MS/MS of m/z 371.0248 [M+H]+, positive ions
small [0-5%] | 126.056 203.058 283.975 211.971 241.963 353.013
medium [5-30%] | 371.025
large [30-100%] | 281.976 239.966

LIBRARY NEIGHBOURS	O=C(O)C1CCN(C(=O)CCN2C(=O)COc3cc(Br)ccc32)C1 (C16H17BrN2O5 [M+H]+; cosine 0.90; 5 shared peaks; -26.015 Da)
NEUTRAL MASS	370.0164
FORMULA	C14H15BrN2O5
PRECURSOR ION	C14H16BrN2O5+
RDBE	8
GROUPS	carboxylic acid; amide; lactam; benzene ring; aryl bromide
SMILES	CN(CC(=O)O)C(=O)CCN1C(=O)COc2cc(Br)ccc21
NAME	2-[3-(7-bromo-3-oxo-3,4-dihydro-2H-1,4-benzoxazin-4-yl)-N-methylpropanamido]acetic acid
INSTRUMENT	Bruker timsTOF Pro 2
COLLISION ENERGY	20 eV
CCS	175.8
